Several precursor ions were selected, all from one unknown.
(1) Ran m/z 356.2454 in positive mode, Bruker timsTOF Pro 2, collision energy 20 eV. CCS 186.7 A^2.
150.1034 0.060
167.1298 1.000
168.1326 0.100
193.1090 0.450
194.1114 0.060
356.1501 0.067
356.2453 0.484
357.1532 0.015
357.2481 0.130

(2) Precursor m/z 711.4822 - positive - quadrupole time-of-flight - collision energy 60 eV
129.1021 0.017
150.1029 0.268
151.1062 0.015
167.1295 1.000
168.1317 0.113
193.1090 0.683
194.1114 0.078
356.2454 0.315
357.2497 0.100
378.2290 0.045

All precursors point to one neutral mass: 355.2381 from 356.2454 as [M+H]+; 355.2375 from 711.4822 as [2M+H]+.
Empirical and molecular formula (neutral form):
C20H29N5O
Fragment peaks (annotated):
from the [2M+H]+ precursor, 356.2454 C20H30N5O+, 193.1090 C9H13N4O+, 167.1295 C8H15N4+, 150.1029 C8H12N3+
Enter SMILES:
c1cc(C(C)C)ccc1CCNC(=O)NCc1nnc2n1CCCCC2
